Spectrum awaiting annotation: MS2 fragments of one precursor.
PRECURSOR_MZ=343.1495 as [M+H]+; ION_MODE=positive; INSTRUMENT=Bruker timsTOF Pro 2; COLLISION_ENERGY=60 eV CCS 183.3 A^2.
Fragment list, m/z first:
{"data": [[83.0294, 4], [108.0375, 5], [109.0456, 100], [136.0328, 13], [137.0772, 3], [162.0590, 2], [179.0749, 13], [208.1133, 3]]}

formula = C16H23FN2O3S
groups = amide; sulfone; tertiary amine; benzene ring; aryl fluoride
smiles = CCC(C(=O)NCCN1CCS(=O)(=O)CC1)c1ccc(F)cc1
